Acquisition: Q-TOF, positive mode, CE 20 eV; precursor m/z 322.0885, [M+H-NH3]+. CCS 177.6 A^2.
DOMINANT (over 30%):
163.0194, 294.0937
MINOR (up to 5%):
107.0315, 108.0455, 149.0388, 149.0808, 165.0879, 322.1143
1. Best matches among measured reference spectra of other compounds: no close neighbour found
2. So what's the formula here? C19H15FN2O3
3. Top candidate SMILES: c1cccc2c1CC(C(N)=O)N(C(=O)c1cc3cc(F)ccc3o1)C2
4. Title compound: (3S)-2-(5-fluoro-1-benzofuran-2-carbonyl)-1,2,3,4-tetrahydroisoquinoline-3-carboxamide
